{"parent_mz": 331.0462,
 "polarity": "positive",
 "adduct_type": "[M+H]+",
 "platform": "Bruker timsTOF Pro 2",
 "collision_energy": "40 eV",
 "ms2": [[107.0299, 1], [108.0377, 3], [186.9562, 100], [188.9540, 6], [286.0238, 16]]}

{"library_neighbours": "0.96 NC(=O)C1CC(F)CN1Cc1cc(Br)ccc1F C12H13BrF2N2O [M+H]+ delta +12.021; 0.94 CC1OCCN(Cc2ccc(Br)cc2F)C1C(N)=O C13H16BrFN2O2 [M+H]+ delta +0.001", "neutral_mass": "330.0379", "formula": "C13H16BrFN2O2", "precursor_ion": "C13H17BrFN2O2+", "fragments": "286.0238 C12H14BrFNO+, 186.9562 C7H5BrF+", "neutral_losses": "CH3NO (formamide (or NH3 + CO)) to 286.0238", "smiles": "CC1OCCN(Cc2cc(F)ccc2Br)C1C(N)=O"}
